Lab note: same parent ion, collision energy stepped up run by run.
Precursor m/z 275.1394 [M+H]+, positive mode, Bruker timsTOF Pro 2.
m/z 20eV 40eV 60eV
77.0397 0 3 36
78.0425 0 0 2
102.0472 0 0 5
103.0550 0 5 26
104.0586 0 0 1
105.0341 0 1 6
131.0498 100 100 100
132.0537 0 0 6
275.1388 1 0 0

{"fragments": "131.0498 C9H7O+, 103.0550 C8H7+, 77.0397 C6H5+", "formula": "C15H18N2O3", "smiles": "CC1OCCN(Cc2cc3ccccc3o2)C1C(N)=O", "name": "(2R,3S)-4-[(1-benzofuran-2-yl)methyl]-2-methylmorpholine-3-carboxamide"}
